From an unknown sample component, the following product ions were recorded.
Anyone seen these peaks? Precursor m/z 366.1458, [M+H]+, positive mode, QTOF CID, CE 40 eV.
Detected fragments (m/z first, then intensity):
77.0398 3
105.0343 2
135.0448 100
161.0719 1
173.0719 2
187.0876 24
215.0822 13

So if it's [M+H]+, the molecule itself is 366.1458 - 1.0073 = 365.1385 Da.
Against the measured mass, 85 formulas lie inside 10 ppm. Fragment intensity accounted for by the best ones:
C17H20FN3O5 -0.5 ppm, 100%
C13H19N9O2S +0.8 ppm, 100%
C18H24NO5P -1.9 ppm, 100%
C20H19N3O4 +2.6 ppm, 100%
Equal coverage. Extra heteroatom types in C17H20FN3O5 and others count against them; C20H19N3O4 stands (+2.6 ppm, RDBE 13).
Key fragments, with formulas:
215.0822 C12H11N2O2+, loss of C8H9NO2
187.0876 C11H11N2O+, loss of C9H9NO3
135.0448 C8H7O2+, loss of C12H13N3O2; methylenedioxybenzyl or methoxybenzoyl
77.0398 C6H5+, loss of C14H15N3O4; phenyl
Annotated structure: N-[(1,3-dioxaindan-5-yl)methyl]-4-(4-oxo-3,4-dihydroquinazolin-2-yl)butanamide (C20H19N3O4), O=C(CCCc1nc2ccccc2c(=O)[nH]1)NCc1ccc2c(c1)OCO2
